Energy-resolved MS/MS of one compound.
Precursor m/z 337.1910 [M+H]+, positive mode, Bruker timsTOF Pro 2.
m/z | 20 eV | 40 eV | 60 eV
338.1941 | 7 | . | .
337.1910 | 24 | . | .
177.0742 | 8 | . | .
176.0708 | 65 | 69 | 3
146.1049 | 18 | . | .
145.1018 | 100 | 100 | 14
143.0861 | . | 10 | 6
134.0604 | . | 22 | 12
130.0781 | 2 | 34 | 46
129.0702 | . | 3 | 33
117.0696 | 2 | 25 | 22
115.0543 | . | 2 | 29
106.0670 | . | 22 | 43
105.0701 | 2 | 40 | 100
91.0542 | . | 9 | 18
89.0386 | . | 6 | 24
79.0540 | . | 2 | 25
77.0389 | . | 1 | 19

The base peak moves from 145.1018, C11H13+, at the lowest energy to 105.0701, C8H9+, at the highest.
fragments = 176.0708 C10H10NO2+, 145.1018 C11H13+, 134.0604 C8H8NO+, 130.0781 C10H10+, 129.0702 C10H9+, 117.0696 C9H9+, 115.0543 C9H7+, 106.0670 C7H8N+
formula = C21H24N2O2
smiles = CC(=O)NCc1ccc(C(=O)NC(c2ccc(C)cc2)C2CC2)cc1
